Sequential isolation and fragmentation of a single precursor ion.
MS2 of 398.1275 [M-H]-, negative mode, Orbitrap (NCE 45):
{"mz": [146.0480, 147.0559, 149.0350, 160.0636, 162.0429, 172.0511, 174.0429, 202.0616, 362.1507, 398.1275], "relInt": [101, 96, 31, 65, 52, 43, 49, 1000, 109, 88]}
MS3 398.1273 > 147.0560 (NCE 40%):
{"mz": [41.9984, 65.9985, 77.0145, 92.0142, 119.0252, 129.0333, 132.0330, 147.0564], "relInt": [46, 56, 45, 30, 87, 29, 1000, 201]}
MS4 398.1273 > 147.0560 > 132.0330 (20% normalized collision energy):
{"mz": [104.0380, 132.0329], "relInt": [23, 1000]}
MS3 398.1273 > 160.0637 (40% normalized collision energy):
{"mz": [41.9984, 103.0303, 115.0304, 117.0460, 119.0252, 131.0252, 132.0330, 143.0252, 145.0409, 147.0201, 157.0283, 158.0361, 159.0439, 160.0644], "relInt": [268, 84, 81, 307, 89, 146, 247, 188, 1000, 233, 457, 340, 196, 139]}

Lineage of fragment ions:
C21H21ClN3O3- -(C13H14ClNO2)-> C8H7N2O- -(CH3)-> C7H4N2O-
Top-ranked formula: C21H22ClN3O3. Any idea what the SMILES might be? Cn1c(=O)[nH]c2ccc(C(=O)NCC3(c4ccccc4Cl)CCOCC3)cc21.
